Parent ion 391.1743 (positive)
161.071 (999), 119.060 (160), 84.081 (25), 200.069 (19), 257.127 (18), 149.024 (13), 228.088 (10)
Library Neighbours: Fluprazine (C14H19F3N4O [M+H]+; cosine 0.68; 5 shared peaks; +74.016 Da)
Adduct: [M+H]+
Neutral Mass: 390.1667
Candidate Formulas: C12H23ClF4N8 (0.0 ppm), C20H21F3N4O (+0.7 ppm), C18H26N6S2 (+2.5 ppm); 58 CHNOPSFCl formulas within 5 ppm
Formula: C20H21F3N4O
Class: Organoheterocyclic compounds > Diazinanes > Piperazines
Name: Flibanserin
Smiles: O=c1[nH]c2ccccc2n1CCN1CCN(c2cccc(C(F)(F)F)c2)CC1
Instrument: Orbitrap ID-X
Collision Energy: 45% (normalized)
